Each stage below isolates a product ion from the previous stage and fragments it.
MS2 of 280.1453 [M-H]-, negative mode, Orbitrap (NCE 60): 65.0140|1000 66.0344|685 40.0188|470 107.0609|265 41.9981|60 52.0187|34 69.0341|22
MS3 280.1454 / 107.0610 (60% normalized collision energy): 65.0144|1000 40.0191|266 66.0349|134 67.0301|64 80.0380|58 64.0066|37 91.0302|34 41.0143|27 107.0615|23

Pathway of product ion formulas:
C17H18N3O-, minus C11H11NO gives C6H7N2-
Formula	C17H19N3O
Smiles	O=C(NC(c1ccccc1)C1CC1)c1cc(C2CC2)[nH]n1
